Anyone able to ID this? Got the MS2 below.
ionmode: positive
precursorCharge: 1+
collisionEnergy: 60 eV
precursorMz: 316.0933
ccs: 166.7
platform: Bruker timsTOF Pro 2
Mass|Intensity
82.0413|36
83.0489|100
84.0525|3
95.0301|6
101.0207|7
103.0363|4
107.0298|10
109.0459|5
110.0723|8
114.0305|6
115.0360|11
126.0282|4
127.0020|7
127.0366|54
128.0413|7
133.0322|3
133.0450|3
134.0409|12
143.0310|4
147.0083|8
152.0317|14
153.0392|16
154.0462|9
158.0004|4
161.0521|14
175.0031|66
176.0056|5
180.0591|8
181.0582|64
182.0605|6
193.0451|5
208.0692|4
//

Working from [M+H]+: M = 316.0933 - 1.0073 = 315.0860 Da.
Formula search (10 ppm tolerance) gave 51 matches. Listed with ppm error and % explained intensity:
C10H16F3N3O3S -1.3 ppm, 93%
C11H9F4N7 +1.5 ppm, 93%
C8H10F5N7O -2.1 ppm, 98%
C13H15F2N3O2S +2.3 ppm, 98%
C12H17ClF3NO3 +3.5 ppm, 91%
Both C13H15F2N3O2S and C8H10F5N7O annotate the same product ions, yet the formula is C13H15F2N3O2S (+2.3 ppm, RDBE 7).
Annotated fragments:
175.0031 C7H5F2OS+, loss of C6H11N3O
147.0083 C6H5F2S+, loss of C7H11N3O2
127.0366 C7H5F2+, loss of C6H11N3O2S
115.0360 C6H5F2+, loss of C7H11N3O2S
Formula C13H15F2N3O2S - structure c1(NS(=O)(=O)c2cc(F)c(C)cc2F)ccn(C(C)C)n1.
